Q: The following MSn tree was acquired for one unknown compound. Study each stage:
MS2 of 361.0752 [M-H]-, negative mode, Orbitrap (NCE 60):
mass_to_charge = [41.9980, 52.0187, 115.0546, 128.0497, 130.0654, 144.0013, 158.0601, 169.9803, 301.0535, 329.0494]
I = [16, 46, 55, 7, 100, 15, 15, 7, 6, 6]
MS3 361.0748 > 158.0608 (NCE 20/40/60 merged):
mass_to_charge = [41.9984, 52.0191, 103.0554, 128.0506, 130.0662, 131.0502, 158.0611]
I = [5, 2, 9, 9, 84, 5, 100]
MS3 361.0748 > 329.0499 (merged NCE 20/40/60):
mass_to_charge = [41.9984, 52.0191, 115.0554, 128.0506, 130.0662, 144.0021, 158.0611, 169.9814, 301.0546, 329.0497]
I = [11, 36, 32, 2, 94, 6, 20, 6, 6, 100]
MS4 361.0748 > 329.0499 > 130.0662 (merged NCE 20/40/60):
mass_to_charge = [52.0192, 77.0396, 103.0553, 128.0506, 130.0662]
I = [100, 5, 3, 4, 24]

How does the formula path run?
C18H15ClFN2O3- -(C8H7ClFNO2)-> C10H8NO-
C18H15ClFN2O3- -(CH4O)-> C17H11ClFN2O2- -(C8H3ClFNO2)-> C9H8N-
Formula	C18H16ClFN2O3
Smiles	COC(=O)N1CCc2ccccc2C1C(=O)Nc1ccc(F)c(Cl)c1
